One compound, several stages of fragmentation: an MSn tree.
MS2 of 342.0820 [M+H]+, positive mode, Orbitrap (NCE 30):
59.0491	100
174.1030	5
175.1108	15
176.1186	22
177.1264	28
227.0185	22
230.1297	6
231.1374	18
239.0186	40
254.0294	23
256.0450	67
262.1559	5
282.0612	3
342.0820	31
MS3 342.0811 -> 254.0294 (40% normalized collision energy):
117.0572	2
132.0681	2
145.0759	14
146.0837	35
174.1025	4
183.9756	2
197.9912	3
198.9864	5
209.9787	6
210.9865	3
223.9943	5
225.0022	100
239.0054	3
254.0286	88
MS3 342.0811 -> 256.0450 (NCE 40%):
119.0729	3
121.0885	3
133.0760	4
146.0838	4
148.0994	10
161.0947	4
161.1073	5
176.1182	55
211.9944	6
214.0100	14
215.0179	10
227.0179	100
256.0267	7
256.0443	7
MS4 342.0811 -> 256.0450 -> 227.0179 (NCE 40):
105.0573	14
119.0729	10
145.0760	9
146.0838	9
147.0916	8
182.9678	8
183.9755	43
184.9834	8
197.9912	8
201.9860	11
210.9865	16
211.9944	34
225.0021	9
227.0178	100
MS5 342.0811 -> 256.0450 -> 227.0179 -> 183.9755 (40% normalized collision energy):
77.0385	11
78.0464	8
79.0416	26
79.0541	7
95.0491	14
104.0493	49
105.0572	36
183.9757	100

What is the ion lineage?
C14H21BrN3O2+ -(C4H8O2)-> C10H13BrN3+
C14H21BrN3O2+ -(C4H6O2)-> C10H15BrN3+ -(CH3N)-> C9H12BrN2+ -(C2H5N)-> C7H7BrN+
Question: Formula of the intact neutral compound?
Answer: C14H20BrN3O2
Question: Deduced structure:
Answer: COC(C)C(=O)N1CCc2c(Br)cnc(N(C)C)c2C1
